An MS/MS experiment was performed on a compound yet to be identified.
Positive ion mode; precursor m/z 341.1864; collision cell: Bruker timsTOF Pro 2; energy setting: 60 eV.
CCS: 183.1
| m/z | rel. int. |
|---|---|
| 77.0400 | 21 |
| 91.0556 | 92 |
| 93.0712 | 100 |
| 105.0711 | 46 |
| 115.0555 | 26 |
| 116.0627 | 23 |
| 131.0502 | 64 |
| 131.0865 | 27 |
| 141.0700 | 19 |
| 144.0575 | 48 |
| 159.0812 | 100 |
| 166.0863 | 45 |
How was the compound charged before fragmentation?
[M+H]+
State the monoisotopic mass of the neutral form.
340.1787
Elemental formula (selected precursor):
C20H25N2O3+
Major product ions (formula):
159.0812 C11H11O+, 93.0712 C7H9+, 91.0556 C7H7+
Give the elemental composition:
C20H24N2O3
Key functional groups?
alcohol; urea; benzene ring; pyrrolidine; furan
Compound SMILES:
Cc1c(C(C)NC(=O)N2CC3CC4CC3C2C4O)oc2ccccc12
